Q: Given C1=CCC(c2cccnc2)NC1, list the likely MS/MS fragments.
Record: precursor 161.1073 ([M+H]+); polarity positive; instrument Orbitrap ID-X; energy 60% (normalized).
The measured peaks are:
65.0384 229
80.0493 304
91.0541 482
92.0493 409
93.0571 105
107.0602 405
115.0541 538
117.0572 576
117.0696 145
118.0650 156
129.0573 129
142.0652 329
143.0730 999
144.0808 483
